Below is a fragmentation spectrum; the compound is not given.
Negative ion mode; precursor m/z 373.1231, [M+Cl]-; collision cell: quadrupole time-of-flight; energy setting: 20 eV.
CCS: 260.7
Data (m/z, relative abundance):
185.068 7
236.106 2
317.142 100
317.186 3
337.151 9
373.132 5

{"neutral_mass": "338.1543", "precursor_ion": "C19H19ClFN4O-", "fragments": "337.151 C19H18FN4O-; 317.142 C19H17N4O-", "neutral_losses": "ClH (hydrogen chloride) to 337.151", "formula": "C19H19FN4O", "rdbe": "12", "groups": "amide; benzene ring; aryl fluoride", "smiles": "CC(C)(C(=O)Nc1cccc(Cn2cncn2)c1)c1ccccc1F", "name": "2-(2-fluorophenyl)-2-methyl-N-{3-[(1H-1,2,4-triazol-1-yl)methyl]phenyl}propanamide"}
